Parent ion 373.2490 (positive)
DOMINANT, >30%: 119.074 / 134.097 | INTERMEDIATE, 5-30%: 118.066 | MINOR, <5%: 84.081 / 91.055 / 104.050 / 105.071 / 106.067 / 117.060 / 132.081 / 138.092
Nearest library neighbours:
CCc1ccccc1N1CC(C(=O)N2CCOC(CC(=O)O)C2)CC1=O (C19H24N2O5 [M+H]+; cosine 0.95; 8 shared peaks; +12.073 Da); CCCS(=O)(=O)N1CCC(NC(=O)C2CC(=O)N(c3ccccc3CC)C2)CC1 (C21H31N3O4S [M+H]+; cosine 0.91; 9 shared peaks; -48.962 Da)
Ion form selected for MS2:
[M+H]+
Candidate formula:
C22H32N2O3
Deduce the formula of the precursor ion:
C22H33N2O3+
Peak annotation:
134.097 C9H12N+; 119.074 C8H9N+; 118.066 C8H8N+; 91.055 C7H7+
Any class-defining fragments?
91.055 = benzyl/tropylium, 84.081 = tetrahydropyridinium (piperidine type)
Q: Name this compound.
1-(2-ethylphenyl)-4-[4-(2-methylpropoxy)piperidine-1-carbonyl]pyrrolidin-2-one
What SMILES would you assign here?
CCc1ccccc1N1CC(C(=O)N2CCC(OCC(C)C)CC2)CC1=O
Which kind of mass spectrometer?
Bruker timsTOF Pro 2
Collision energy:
60 eV
Collision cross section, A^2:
199.3
